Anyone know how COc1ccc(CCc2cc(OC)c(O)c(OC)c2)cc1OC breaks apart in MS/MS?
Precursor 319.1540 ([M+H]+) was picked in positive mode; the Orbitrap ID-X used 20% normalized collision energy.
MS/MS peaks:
  peak 150.0676 / 3
  peak 151.0752 / 11
  peak 165.0910 / 100
  peak 181.0858 / 69
  peak 319.1533 / 3
